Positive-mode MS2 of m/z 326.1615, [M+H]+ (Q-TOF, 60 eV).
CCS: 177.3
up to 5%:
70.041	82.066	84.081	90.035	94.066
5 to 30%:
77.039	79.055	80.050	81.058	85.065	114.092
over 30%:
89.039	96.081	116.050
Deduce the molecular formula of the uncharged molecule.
C17H19N5O2
Write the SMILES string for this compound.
N#Cc1ccc(CC(=O)N2CCCC(O)(Cn3ccnn3)C2)cc1
Give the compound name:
4-(2-{3-hydroxy-3-[(1H-1,2,3-triazol-1-yl)methyl]piperidin-1-yl}-2-oxoethyl)benzonitrile
